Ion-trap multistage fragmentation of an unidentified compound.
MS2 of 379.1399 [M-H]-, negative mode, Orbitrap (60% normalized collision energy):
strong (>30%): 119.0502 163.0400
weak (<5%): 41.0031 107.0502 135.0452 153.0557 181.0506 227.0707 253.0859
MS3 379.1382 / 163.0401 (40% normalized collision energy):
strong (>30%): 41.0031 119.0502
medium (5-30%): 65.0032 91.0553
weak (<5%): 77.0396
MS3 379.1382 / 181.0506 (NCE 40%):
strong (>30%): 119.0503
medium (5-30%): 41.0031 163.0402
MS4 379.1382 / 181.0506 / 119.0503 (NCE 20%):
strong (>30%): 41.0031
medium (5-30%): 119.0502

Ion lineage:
C19H23O8-, minus C10H16O5 gives C9H7O3-
C19H23O8-, minus C10H14O4 gives C9H9O4-, minus CH2O3 gives C8H7O-
Question: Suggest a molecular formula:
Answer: C19H24O8
Question: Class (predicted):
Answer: Benzenoids > Benzene and substituted derivatives > Benzoic acids and derivatives
Question: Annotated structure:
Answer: COC(=O)c1c(C)cc(OC2=C(C)C(=O)C(O)C(C)(OC)C2O)c(C)c1O
Question: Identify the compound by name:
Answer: methyl 4-(4,6-dihydroxy-5-methoxy-2,5-dimethyl-3-oxocyclohexen-1-yl)oxy-2-hydroxy-3,6-dimethylbenzoate
